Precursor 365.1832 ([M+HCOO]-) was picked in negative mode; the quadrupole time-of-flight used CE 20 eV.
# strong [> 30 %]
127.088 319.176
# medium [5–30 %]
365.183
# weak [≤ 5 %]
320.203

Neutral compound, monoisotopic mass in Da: 320.1848
Which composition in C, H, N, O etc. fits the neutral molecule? C16H24N4O3
Peak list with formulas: 319.176 C16H23N4O3-; 127.088 C6H11N2O-
What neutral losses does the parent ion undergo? CH2O2 (formic acid from the adduct) to 319.176
What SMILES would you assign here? CC(C)Oc1ccc(CNC(=O)N2CCC(C(N)=O)CC2)cn1
